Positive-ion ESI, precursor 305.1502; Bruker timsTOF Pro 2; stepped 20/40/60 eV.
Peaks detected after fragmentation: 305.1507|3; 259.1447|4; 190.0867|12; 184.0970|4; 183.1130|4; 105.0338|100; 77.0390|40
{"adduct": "[M+H]+", "formula": "C16H20N2O4", "smiles": "O=C(CCCNC(=O)c1ccccc1)NC(C(=O)O)C1CC1"}
